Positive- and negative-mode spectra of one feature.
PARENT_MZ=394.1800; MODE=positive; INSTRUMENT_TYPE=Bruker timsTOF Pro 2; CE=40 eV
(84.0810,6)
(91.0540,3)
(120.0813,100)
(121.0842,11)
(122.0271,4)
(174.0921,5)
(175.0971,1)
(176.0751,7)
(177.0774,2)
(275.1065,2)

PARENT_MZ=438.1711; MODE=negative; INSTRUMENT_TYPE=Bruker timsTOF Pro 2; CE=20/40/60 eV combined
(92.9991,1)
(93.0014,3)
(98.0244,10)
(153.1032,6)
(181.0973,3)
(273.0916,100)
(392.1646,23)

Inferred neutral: 393.1727 from 394.1800 as [M+H]+; 393.1729 from 438.1711 as [M+HCOO]-
FORMULA: C19H27N3O4S
FRAGMENTS: from the [M+HCOO]- precursor, 392.1646 C19H26N3O4S-; 273.0916 C11H17N2O4S-; 181.0973 C9H13N2O2-; 153.1032 C8H13N2O-; 98.0244 C4H4NO2-
SMILES: CCS(=O)(=O)N1CCC(NC(=O)C2CC(=O)N(c3ccc(C)cc3)C2)CC1
